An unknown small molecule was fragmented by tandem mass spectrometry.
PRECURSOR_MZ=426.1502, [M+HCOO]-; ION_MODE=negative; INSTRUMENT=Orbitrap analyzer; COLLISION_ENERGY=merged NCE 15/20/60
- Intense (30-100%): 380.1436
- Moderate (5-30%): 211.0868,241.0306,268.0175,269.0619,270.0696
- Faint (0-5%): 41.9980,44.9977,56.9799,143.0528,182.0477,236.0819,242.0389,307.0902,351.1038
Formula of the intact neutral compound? C21H23N3O2S. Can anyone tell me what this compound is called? N-(6-ETHYL-5-OXO-5,6-DIHYDROPYRIDO[2,3-B][1,5]BENZOTHIAZEPIN-9-YL)CYCLOHEXANECARBOXAMIDE. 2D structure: CCN1C(=O)c2cccnc2Sc2cc(NC(=O)C3CCCCC3)ccc21.
